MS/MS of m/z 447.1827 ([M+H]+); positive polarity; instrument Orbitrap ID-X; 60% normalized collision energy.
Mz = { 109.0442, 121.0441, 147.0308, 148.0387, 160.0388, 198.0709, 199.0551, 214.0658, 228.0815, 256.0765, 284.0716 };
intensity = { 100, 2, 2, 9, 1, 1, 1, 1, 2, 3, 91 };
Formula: C25H23FN4O3
Smiles: O=C(c1ccc2c(c1)N(Cc1ccc(F)cc1)C(=O)CO2)N1CCN(c2ccccn2)CC1
Name: 4-[(4-FLUOROPHENYL)METHYL]-6-[4-(PYRIDIN-2-YL)PIPERAZINE-1-CARBONYL]-3,4-DIHYDRO-2H-1,4-BENZOXAZIN-3-ONE
